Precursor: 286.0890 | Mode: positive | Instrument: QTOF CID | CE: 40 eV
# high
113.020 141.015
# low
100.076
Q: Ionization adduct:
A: [M+H]+
Q: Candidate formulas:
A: C13H13F2NO4 (+1.6 ppm), C10H21Cl2N3S (-5.6 ppm), C8H16FN3O5S (+7.9 ppm); 31 CHNOPSFCl formulas within 10 ppm
Q: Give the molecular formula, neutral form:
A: C13H13F2NO4
Q: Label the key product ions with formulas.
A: 141.015 C7H3F2O+; 113.020 C6H3F2+; 100.076 C5H10NO+
Q: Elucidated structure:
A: COC1(C(=O)O)CCN(C(=O)c2cc(F)cc(F)c2)C1
